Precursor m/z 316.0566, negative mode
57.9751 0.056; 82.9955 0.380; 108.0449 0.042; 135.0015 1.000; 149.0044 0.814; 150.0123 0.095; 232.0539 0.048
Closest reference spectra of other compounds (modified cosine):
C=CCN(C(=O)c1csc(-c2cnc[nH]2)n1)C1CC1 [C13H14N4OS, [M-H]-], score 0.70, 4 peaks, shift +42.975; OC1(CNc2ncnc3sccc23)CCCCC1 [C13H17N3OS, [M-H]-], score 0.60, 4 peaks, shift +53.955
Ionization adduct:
[M-H]-
Neutral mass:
317.0657
What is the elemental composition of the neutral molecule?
C15H15N3OS2
State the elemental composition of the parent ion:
C15H14N3OS2-
Top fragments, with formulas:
149.0044 C6H3N3S-; 135.0015 C6H3N2S-; 82.9955 C4H3S-
What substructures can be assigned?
alcohol, pyridine, thiophene, thiazole
Report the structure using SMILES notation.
OC(CNc1nc2cnccc2s1)(c1cccs1)C1CC1
What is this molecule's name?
1-cyclopropyl-2-({[1,3]thiazolo[4,5-c]pyridin-2-yl}amino)-1-(thiophen-2-yl)ethan-1-ol
MS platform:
Orbitrap ID-X
Which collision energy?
60% (normalized)
